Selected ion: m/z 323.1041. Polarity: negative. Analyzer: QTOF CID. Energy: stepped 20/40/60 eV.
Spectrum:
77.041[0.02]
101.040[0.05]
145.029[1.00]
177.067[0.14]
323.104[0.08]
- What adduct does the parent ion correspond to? [M-H]-
- Key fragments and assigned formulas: 177.067 C9H9N2O2-; 145.029 C9H5O2-; 101.040 C8H5-
- Product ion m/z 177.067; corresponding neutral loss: C9H6O2
- Deduce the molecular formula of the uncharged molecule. C18H16N2O4
- Ring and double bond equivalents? 12
- Proper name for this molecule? N-[(2-ethoxypyridin-4-yl)methyl]-4-oxo-4H-chromene-2-carboxamide
- Structure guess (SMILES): CCOc1cc(CNC(=O)c2cc(=O)c3ccccc3o2)ccn1
